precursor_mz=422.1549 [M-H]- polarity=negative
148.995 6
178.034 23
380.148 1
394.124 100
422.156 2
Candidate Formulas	C15H33Cl2FN3O3P (+0.3 ppm), C23H25N3O3S (+1.2 ppm), C19H29F3NO2PS (+3.1 ppm), C15H30ClN7OS2 (-4.7 ppm); 157 CHNOPSFCl formulas within 10 ppm
Formula	C23H25N3O3S
Smiles	O=C1CCSc2ccc(C(=O)NCc3ccc(C(=O)N4CCCCC4)cc3)cc2N1
Instrument	Bruker timsTOF Pro 2
Collision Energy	40 eV
Ccs	220.7
